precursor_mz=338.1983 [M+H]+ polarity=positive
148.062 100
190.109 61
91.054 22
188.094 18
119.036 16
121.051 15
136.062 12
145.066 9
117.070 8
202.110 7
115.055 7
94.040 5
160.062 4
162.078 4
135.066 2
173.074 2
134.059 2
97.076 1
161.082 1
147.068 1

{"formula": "C19H23N5O", "fragments": "190.109 C9H12N5+; 188.094 C9H10N5+; 148.062 C6H6N5+; 119.036 C5H3N4+; 91.054 C7H7+", "groups": "alcohol, benzene ring, pyrrolidine, imidazole, pyrimidine", "smiles": "OC(CCc1ccccc1)Cn1cnc2c(N3CCCC3)ncnc21", "instrument": "Bruker timsTOF Pro 2", "collision_energy": "60 eV", "ccs": "185.6"}
